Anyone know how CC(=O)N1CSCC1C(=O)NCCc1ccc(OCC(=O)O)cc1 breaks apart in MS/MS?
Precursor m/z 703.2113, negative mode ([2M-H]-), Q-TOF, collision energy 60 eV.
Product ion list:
178.087	9.6
192.103	3.1
205.097	12.2
217.098	4.0
219.113	6.5
222.059	31.0
236.075	3.2
251.086	49.8
293.097	100.0
CCS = 255.6
